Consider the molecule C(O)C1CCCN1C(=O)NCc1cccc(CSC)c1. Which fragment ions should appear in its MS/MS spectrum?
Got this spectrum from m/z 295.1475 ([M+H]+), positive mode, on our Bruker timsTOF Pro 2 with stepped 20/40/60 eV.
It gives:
77.039 6 C6H5+
84.081 28 C5H10N+
100.076 6 C5H10NO+
102.092 100 C5H12NO+
103.055 6 C8H7+
105.070 30 C8H9+
128.071 8 C6H10NO2+
146.060 18 C9H8NO+
151.058 28 C9H11S+
168.085 8 C9H14NS+
247.144 16 C14H19N2O2+
295.148 16 C15H23N2O2S+
